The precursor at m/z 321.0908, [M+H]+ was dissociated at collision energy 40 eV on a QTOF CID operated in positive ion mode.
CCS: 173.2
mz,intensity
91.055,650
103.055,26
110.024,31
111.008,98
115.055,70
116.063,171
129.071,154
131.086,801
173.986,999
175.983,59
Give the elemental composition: C15H16N2O4S
Label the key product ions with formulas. 173.986 C5H4NO4S+, 131.086 C10H11+, 91.055 C7H7+
From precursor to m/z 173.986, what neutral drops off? C10H13N
Are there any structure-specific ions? 91.055 = benzyl/tropylium
Count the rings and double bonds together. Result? 9
Which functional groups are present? amide, sulfonamide, benzene ring, pyrrolidine, furan
Tentative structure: C1(c2ccccc2)CCCN1C(=O)c1ccc(S(N)(=O)=O)o1
